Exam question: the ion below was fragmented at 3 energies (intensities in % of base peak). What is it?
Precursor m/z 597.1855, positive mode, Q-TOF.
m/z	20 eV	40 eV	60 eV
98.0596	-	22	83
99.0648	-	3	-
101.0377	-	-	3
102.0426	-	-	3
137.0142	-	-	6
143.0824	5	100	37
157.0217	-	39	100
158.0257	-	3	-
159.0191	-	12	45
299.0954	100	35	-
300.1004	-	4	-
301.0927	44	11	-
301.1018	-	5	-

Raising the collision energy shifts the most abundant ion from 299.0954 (C14H17ClFN2O2+) to 157.0217 (C8H7ClF+).
In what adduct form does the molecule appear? [2M+H]+
Fragment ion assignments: 299.0954 C14H17ClFN2O2+, 157.0217 C8H7ClF+, 143.0824 C6H11N2O2+, 98.0596 C5H8NO+
Neutral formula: C14H16ClFN2O2
Give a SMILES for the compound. C(=O)(NC(C)c1ccc(F)cc1Cl)C1CCCC(=O)N1
So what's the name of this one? (2R)-N-[(1S)-1-(2-chloro-4-fluorophenyl)ethyl]-6-oxopiperidine-2-carboxamide
